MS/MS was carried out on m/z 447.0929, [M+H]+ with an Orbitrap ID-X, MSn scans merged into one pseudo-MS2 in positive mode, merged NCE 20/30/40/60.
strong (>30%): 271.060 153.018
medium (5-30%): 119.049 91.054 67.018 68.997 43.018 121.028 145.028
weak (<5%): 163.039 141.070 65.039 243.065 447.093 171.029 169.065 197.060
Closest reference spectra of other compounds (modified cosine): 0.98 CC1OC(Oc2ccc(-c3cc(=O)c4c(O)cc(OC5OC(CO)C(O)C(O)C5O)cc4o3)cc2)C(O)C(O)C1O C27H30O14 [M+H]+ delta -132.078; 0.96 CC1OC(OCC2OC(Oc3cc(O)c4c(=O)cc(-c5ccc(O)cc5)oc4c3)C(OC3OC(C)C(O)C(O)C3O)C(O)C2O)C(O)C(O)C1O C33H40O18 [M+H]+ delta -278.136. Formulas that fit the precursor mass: C22H14N4O7 (-1.4 ppm), C12H18ClF3N8O3S (-1.6 ppm), C21H18O11 (+1.6 ppm), C11H15F5N10S2 (+3.0 ppm), C18H23Cl2F3O5 (-4.1 ppm); 183 CHNOPSFCl formulas within 5 ppm. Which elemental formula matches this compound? C21H18O11. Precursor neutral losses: C6H8O6 (an anhydro-hexuronic acid) to 271.060. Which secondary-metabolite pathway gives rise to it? Shikimates and Phenylpropanoids; Flavonoids; Flavones. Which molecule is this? apigenin-7-O-glucuronide. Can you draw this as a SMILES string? O=C(O)C1OC(Oc2cc(O)c3c(=O)cc(-c4ccc(O)cc4)oc3c2)C(O)C(O)C1O. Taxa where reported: Tanacetum parthenium, Scutellaria baicalensis, Scutellaria albida and 60 more.
